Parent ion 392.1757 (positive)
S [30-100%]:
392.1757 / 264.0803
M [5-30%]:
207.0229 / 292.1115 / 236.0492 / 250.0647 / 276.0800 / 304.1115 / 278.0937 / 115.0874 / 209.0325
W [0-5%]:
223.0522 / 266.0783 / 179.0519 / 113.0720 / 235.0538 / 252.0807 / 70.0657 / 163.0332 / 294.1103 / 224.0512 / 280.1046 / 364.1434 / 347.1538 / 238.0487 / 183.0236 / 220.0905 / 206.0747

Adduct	[M+H]+
Formula	C18H25N5O3S
Fragments	292.1115 C14H18N3O2S+; 264.0803 C12H14N3O2S+; 250.0647 C11H12N3O2S+
Smiles	C(=O)(OCC)c1sc2nc(C)nc(N3CCCN(CC(N)=O)CC3)c2c1C
Instrument	Bruker timsTOF Pro 2
Collision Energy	20/40/60 eV combined
Ccs	190.2
